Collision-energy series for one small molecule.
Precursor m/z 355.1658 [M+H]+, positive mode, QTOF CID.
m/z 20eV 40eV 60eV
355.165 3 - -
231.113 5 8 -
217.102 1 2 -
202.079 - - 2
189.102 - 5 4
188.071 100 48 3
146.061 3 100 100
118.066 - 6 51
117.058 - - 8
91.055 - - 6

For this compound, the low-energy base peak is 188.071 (C11H10NO2+) and the high-energy base peak is 146.061 (C9H8NO+).
Assigned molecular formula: C20H22N2O4. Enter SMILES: COc1ccc(OCCNC(=O)c2ccc3c(c2)CCN3C(C)=O)cc1. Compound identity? 1-acetyl-N-[2-(4-methoxyphenoxy)ethyl]-2,3-dihydro-1H-indole-5-carboxamide.
